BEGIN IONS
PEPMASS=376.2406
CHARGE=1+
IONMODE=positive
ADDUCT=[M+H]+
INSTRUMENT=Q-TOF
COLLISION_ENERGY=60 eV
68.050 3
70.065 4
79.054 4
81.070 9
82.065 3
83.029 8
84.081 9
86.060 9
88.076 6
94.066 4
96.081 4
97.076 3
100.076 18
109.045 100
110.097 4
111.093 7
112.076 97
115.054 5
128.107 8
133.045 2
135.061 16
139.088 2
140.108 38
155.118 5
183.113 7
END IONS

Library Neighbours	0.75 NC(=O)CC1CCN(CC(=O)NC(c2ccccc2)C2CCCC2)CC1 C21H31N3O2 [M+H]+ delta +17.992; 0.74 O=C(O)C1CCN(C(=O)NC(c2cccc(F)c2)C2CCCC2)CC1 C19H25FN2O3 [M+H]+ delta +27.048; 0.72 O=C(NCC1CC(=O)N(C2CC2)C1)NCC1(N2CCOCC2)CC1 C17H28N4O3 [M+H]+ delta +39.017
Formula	C21H30FN3O2
Fragments	140.108 C8H14NO+, 135.061 C9H8F+, 112.076 C6H10NO+, 109.045 C7H6F+, 100.076 C5H10NO+
Smiles	O=C(NCC1(N2CCOCC2)CC1)NC(c1cccc(F)c1)C1CCCC1
Name	1-[cyclopentyl(3-fluorophenyl)methyl]-3-{[1-(morpholin-4-yl)cyclopropyl]methyl}urea
